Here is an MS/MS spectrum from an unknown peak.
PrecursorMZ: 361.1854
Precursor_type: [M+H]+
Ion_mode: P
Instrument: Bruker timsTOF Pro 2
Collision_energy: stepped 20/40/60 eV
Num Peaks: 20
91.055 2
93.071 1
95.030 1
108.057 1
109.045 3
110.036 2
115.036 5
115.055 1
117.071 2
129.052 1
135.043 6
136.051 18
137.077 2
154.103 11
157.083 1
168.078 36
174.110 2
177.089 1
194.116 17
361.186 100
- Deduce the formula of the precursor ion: C16H24F3N4O2+
- What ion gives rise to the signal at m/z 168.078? C7H10N3O2+
- Going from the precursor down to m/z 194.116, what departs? C7H9N3O2
- Which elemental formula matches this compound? C16H23F3N4O2
- Hydrogen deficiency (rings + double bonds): 6
- Structure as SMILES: COCCn1ccc(NC(=O)N2CCC(C(F)(F)F)C3(CCC3)C2)n1
- What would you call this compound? N-[1-(2-methoxyethyl)-1H-pyrazol-3-yl]-9-(trifluoromethyl)-6-azaspiro[3.5]nonane-6-carboxamide
